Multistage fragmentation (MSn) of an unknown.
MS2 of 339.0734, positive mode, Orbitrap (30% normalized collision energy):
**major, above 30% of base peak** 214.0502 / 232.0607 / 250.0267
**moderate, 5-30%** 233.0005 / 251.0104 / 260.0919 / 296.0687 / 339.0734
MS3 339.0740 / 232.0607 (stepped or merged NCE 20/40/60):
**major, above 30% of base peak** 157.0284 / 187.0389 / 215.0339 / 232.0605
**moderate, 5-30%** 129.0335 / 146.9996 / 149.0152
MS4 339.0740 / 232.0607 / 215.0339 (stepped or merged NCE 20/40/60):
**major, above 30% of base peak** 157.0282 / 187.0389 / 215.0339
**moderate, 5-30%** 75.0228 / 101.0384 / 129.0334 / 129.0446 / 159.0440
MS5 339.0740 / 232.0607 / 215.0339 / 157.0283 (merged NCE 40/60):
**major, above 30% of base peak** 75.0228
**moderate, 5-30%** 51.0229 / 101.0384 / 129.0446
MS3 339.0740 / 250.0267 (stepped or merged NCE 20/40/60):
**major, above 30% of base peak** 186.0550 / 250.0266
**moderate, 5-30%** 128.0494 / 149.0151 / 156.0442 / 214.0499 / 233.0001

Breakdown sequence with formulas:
C15H16ClN2O5+, minus C3H6ClNO gives C12H10NO4+, minus H3N gives C12H7O4+, minus C2H2O2 gives C10H5O2+
C15H16ClN2O5+, minus C3H7NO2 gives C12H9ClNO3+
ADDUCT: [M+H]+
FORMULA: C15H15ClN2O5
SMILES: CCOC(=O)C1=C(C)NC(=O)NC1c1cc2c(cc1Cl)OCO2
